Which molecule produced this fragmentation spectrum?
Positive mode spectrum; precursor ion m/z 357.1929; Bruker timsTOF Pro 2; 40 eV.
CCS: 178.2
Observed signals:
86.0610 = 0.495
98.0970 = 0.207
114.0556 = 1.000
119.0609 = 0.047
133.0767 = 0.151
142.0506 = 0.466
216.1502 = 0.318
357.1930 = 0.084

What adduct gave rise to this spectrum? [M+H]+. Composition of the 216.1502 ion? C13H18N3+. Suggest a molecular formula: C19H24N4O3. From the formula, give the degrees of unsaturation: 10. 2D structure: O=C1COCCN1CC(=O)N1CCCC(Cn2cnc3ccccc32)C1.
